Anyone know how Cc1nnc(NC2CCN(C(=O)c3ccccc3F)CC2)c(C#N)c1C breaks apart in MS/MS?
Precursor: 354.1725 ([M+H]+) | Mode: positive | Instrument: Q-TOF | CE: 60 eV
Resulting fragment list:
m/e	I(rel)	label
123.0246	100	C7H4FO+
95.0298	40	C6H4F+
75.0236	6
149.0827	4	C7H9N4+
74.0157	3
Ion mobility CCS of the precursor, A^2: 182.5
